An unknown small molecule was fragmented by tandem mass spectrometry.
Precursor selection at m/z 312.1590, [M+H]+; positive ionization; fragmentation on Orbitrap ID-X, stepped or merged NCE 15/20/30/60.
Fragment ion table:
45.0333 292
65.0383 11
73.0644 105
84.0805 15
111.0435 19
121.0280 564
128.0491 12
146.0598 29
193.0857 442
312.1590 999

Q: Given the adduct [M+H]+, what is the neutral mass? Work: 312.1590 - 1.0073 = 311.1517 Da.
Within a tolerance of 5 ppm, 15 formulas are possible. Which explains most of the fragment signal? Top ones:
C9H19F2N7O3 -0.1 ppm, 59%
C19H21NO3 -1.3 ppm, 100%
C13H22N5O2P +2.0 ppm, 70%
C12H18FN7O2 +3.6 ppm, 70%
Preferred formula C19H21NO3 -- -1.3 ppm, RDBE 10, strongest fragment support.
How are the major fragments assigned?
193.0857 C11H13O3+, loss of C8H9N
121.0280 C7H5O2+, loss of C12H17NO
73.0644 C4H9O+, loss of C15H13NO2
45.0333 C2H5O+, loss of C17H17NO2
It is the C19H21NO3 compound drawn as CCOCCOc1ccc(C(=O)N2CCc3ccccc32)cc1.
